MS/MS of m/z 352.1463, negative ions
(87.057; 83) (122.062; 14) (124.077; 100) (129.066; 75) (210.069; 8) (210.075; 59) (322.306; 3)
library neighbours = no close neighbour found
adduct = [M-H]-
candidate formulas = C20H20FN3O2 (-1.1 ppm), C15H21ClFN7 (+1.4 ppm), C23H19N3O (+2.2 ppm), C13H25FN3O5P (+5.6 ppm), C16H24N3O4P (+8.9 ppm); 51 CHNOPSFCl formulas within 10 ppm
formula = C20H20FN3O2
smiles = NC(=O)CCNC(=O)CCc1c(-c2ccccc2)[nH]c2ccc(F)cc12
instrument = Bruker timsTOF Pro 2
collision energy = 60 eV
ccs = 186.4
